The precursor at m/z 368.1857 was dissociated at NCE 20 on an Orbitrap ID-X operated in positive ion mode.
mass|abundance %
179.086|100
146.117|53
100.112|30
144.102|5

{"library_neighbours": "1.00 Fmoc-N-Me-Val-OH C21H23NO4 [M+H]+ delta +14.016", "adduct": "[M+H]+", "formula": "C22H25NO4", "fragments": "179.086 C14H11+, 146.117 C7H16NO2+, 100.112 C6H14N+", "class": "Carboxylic acids and derivatives / Amino acids, peptides, and analogues", "smiles": "CCC(C)C(C(=O)O)N(C)C(=O)OCC1c2ccccc2-c2ccccc21", "name": "Fmoc-N-Me-Ile-OH"}
